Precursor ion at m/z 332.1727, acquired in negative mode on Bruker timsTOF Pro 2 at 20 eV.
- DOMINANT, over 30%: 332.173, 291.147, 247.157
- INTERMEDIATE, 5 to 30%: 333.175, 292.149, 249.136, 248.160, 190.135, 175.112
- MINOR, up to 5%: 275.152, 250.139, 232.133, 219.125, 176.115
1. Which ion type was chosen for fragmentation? [M-H]-
2. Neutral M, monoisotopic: 333.1801
3. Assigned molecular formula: C16H23N5O3
4. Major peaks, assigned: 291.147 C14H19N4O3-, 249.136 C12H17N4O2-, 190.135 C11H16N3-
5. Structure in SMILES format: Cc1nocc1C(=O)NC1CCCCC1Cc1nn(C)c(=O)n1C
